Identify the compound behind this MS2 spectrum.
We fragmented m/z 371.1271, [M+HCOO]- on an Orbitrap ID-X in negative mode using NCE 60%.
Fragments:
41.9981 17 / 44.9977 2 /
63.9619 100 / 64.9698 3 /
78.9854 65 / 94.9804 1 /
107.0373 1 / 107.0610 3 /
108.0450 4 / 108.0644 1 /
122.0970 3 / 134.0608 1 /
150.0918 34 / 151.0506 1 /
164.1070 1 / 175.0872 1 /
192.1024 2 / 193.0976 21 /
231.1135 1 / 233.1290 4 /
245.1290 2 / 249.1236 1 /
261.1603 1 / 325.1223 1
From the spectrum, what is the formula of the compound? C15H22N2O4S
Structure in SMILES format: CC(C)Cc1cc(C(=O)NC2(C)CCS(=O)(=O)C2)cc(=O)[nH]1
